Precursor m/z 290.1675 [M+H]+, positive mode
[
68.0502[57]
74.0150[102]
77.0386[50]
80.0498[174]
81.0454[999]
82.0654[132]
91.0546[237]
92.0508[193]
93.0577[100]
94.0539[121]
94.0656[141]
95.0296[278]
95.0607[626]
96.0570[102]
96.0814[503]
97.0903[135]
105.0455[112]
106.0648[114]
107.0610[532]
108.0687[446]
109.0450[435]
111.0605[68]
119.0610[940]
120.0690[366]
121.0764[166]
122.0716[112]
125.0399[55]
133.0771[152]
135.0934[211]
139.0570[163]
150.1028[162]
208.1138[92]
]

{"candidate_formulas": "C15H25ClFNO (-2.2 ppm), C8H22ClF2N7 (+3.1 ppm), C16H20FN3O (+4.1 ppm), C11H20F5N3 (+8.6 ppm), C9H17F2N9 (+9.4 ppm); 13 CHNOPSFCl formulas within 10 ppm", "formula": "C16H20FN3O", "name": "1-[2-(3-fluorophenoxy)ethyl]-3-(1H-pyrazol-5-yl)piperidine", "smiles": "Fc1cccc(OCCN2CCCC(c3ccn[nH]3)C2)c1", "instrument": "Bruker timsTOF Pro 2", "collision_energy": "60 eV"}
